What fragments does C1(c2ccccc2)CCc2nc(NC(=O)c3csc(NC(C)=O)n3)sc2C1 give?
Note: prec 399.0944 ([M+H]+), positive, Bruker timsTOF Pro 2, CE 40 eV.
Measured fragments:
s (>30%) at m/z 126.997 / 169.007.
m (5-30%) at m/z 171.004 / 231.096 / 339.073 / 357.085 / 381.084 / 399.096.
w (<5%) at m/z 99.002 / 101.017 / 128.992 / 232.090 / 257.075.
Collision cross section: 201.4
